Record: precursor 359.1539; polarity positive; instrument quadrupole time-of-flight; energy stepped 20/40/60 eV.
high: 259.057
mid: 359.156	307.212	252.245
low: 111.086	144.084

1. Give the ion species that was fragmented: [M+H]+
2. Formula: C18H22N4O2S
3. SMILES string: O=C(Nc1cccc(C)c1C(=O)N1CCCC1)c1csc(CCN)n1
